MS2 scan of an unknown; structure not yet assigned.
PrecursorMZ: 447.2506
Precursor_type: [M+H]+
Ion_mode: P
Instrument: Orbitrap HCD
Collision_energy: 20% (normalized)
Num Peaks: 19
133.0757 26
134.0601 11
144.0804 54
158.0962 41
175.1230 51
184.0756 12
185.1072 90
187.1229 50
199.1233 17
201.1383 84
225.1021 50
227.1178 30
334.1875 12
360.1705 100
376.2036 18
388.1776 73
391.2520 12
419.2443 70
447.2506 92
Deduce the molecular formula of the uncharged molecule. C25H30N6O2
Connectivity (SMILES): Cc1cc(C(=O)NC(C)C)ccc1NC(=O)c1nnn(-c2cccc3c2CCN(C)C3)c1C
